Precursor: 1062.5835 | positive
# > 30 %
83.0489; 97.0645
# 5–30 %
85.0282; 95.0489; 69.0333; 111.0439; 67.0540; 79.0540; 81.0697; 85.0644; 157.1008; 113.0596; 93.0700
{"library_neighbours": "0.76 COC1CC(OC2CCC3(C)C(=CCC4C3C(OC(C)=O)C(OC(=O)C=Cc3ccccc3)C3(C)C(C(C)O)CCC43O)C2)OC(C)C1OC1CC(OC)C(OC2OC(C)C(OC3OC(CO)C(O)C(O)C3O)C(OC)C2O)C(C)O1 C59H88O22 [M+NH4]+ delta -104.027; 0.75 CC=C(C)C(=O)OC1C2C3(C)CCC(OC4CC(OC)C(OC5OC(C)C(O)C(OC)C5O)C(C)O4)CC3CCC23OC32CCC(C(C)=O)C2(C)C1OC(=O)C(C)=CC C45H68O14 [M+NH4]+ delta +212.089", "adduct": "[M+NH4]+", "formula": "C52H84O21", "precursor_ion": "C52H88NO21+", "np_class": "Terpenoids; Steroids", "smiles": "CC=C(C)C(=O)OC1C(C)OC(OC2C(C)OC(OC3CCC4(C)C(=CCC5C4CCC4(C)C(C(C)OC6OC(COC7OC(CO)C(O)C(O)C7O)C(O)C(O)C6O)CCC54O)C3)CC2OC)C(O)C1OC", "name": "Hoodigoside O", "main_genus": "Hoodia", "instrument": "Orbitrap ID-X", "collision_energy": "60% (normalized)"}
